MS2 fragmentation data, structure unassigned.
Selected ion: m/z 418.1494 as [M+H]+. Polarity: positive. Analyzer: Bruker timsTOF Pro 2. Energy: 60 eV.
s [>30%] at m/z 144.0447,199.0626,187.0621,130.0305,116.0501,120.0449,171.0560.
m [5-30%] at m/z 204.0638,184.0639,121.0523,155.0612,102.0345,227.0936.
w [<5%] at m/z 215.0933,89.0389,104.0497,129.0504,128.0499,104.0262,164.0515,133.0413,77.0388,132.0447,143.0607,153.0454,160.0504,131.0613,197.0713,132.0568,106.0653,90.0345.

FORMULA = C20H18F3N5O2
SMILES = CCn1c(=O)c2ccccc2n2c(CNc3ccccc3OCC(F)(F)F)nnc12
